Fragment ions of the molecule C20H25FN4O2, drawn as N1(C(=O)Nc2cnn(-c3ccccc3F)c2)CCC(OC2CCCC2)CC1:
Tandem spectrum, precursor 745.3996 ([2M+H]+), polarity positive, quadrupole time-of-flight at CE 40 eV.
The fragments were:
373.204 100 C20H26FN4O2+
128.071 53 C6H10NO2+
287.131 15 C15H16FN4O+
305.141 6 C15H18FN4O2+
196.134 6 C11H18NO2+
84.081 5 C5H10N+
170.154 3 C10H20NO+
CCS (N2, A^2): 284.2
